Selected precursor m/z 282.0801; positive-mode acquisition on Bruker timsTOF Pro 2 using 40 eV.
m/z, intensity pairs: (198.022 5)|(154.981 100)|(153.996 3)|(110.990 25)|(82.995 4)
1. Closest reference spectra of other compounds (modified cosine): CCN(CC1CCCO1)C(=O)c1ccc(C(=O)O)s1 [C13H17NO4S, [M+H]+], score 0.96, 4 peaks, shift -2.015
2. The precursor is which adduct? [M+H]+
3. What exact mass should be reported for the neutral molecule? 281.0722
4. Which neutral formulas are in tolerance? C13H13ClFN3O (-1.0 ppm), C13H15NO4S (+2.3 ppm), C9H15NO9 (-6.6 ppm); 30 CHNOPSFCl formulas within 10 ppm
5. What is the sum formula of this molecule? C13H15NO4S
6. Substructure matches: carboxylic acid; amide; morpholine; thiophene
7. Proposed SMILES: c1(C(=O)O)ccc(C(=O)N2CCOCC2C2CC2)s1
8. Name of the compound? 5-(3-cyclopropylmorpholine-4-carbonyl)thiophene-2-carboxylic acid
